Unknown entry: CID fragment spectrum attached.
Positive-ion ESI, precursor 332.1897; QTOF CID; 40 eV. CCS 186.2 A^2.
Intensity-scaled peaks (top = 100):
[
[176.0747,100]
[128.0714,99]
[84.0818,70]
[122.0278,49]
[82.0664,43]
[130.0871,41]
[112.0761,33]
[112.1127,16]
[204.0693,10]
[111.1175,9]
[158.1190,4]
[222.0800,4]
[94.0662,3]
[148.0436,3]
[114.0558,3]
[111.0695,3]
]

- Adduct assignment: [M+H]+
- Formula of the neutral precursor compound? C16H29NO4S
- Putative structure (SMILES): CCC1CCCCC1OC(=O)C1CCN(S(=O)(=O)CC)CC1
- What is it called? 2-ethylcyclohexyl 1-(ethanesulfonyl)piperidine-4-carboxylate
